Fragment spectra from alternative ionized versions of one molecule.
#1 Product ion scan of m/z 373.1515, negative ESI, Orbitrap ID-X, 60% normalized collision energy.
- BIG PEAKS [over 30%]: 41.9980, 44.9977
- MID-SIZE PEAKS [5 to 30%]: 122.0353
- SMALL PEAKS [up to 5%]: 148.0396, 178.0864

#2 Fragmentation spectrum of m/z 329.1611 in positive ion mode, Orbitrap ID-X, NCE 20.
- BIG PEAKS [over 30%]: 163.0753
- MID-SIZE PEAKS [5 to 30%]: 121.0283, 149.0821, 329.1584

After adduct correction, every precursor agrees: 328.1533 from 373.1515 as [M+HCOO]-, 328.1538 from 329.1611 as [M+H]+.
Which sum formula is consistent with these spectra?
C17H20N4O3
What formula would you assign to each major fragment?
from the [M+HCOO]- precursor, 41.9980 CNO-
Best-matching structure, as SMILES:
CC(C)Oc1ccc(C(=O)NCCNC(=O)c2cnccn2)cc1
